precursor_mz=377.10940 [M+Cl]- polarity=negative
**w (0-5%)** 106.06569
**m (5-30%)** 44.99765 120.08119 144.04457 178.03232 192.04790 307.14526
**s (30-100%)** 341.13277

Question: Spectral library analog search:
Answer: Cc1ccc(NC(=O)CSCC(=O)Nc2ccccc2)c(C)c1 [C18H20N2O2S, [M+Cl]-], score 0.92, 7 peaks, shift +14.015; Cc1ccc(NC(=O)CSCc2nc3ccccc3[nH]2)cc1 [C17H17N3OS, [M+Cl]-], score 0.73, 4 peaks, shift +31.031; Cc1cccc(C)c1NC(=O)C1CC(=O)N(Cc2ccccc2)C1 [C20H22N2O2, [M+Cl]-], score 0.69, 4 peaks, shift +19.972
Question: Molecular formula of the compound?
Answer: C19H22N2O2S
Question: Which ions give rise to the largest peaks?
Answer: 341.13277 C19H21N2O2S-, 192.04790 C10H10NOS-, 178.03232 C9H8NOS-, 120.08119 C8H10N-, 106.06569 C7H8N-
Question: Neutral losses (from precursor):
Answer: ClH (hydrogen chloride) to 341.13277
Question: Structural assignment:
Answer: CCc1ccccc1NC(=O)CSCC(=O)Nc1ccc(C)cc1
Question: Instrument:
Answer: Orbitrap ID-X
Question: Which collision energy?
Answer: merged NCE 15/20/60
